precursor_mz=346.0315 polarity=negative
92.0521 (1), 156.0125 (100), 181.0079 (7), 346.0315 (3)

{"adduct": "[M-H]-", "formula": "C15H13N3O3S2", "fragments": "156.0125 C6H6NO2S-", "groups": "amide; sulfonamide; benzene ring; thiazole", "smiles": "NC(=O)CN(c1nc2ccccc2s1)S(=O)(=O)c1ccccc1", "instrument": "Bruker timsTOF Pro 2", "collision_energy": "20 eV", "ccs": "172.3"}
